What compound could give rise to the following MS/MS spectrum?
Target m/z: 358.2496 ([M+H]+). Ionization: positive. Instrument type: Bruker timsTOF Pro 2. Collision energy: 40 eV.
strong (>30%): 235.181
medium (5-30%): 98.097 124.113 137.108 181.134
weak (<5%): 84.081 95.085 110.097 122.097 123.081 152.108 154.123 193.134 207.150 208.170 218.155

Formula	C21H31N3O2
Name	4-(3-{4-[(3-methoxyphenyl)amino]piperidin-1-yl}propyl)oxane-4-carbonitrile
Smiles	COc1cccc(NC2CCN(CCCC3(C#N)CCOCC3)CC2)c1
